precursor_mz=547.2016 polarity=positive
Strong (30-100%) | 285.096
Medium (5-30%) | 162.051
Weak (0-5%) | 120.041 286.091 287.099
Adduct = [2M+Na]+
Formula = C12H14N4O3
Smiles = COc1ccccc1OCC(=O)Nc1n[nH]c(C)n1
Instrument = Bruker timsTOF Pro 2
Collision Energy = 40 eV
Ccs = 239.2
